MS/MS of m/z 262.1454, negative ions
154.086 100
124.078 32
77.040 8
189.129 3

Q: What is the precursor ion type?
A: [M-H]-
Q: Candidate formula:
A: C15H21NO3
Q: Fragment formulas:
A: 124.078 C7H10NO-, 77.040 C6H5-
Q: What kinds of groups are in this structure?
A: carboxylic acid, amide, pyrrolidine
Q: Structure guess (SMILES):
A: O=C(C1CC2CC2C1)N1CC2CCCC2(C(=O)O)C1
Q: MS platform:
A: Bruker timsTOF Pro 2
Q: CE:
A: 60 eV
Q: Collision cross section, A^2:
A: 169.1
